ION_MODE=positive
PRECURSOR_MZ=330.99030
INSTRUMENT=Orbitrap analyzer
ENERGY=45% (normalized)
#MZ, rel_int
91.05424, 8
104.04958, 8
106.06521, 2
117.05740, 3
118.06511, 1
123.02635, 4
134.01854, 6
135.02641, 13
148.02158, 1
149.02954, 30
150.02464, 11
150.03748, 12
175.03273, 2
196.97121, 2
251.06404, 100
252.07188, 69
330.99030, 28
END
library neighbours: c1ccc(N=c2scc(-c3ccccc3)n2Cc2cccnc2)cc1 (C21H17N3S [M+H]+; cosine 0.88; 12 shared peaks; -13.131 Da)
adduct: [M+H]+
formula: C15H11BrN2S
precursor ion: C15H12BrN2S+
fragments: 252.07188 C15H12N2S+; 251.06404 C15H11N2S+
neutral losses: Br (a bromine radical) to 252.07188, BrH (hydrogen bromide) to 251.06404
smiles: Brc1ccc(Nc2nc(-c3ccccc3)cs2)cc1
